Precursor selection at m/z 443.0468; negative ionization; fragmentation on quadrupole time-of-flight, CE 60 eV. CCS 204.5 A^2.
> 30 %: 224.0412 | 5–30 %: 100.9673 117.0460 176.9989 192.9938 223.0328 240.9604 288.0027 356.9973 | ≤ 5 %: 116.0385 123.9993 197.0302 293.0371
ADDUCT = [M-H]-
FORMULA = C17H15F3N4O3S2
PRECURSOR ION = C17H14F3N4O3S2-
NAME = N-{4-[5-(dimethylamino)-1,3,4-oxadiazol-2-yl]phenyl}-4-[(trifluoromethyl)sulfanyl]benzene-1-sulfonamide
SMILES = CN(C)c1nnc(-c2ccc(NS(=O)(=O)c3ccc(SC(F)(F)F)cc3)cc2)o1
